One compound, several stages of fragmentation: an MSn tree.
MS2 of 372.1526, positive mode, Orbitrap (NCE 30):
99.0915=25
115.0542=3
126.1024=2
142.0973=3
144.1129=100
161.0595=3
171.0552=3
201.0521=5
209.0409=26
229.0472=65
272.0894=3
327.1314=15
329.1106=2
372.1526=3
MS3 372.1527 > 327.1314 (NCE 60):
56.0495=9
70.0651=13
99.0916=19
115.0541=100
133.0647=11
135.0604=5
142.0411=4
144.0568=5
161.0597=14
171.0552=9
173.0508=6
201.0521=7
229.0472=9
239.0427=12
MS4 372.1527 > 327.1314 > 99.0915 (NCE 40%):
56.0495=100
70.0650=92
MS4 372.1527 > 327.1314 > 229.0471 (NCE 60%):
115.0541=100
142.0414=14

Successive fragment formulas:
C17H21F3N3O3+ -(CH3NO)-> C16H18F3N2O2+ -(C11H7F3O2)-> C5H11N2+
C17H21F3N3O3+ -(CH3NO)-> C16H18F3N2O2+ -(C5H10N2)-> C11H8F3O2+
ADDUCT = [M+H]+
FORMULA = C17H20F3N3O3
SMILES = O(c1ccc(C2CC2C(=O)N2CCN(CC(N)=O)CC2)cc1)C(F)(F)F
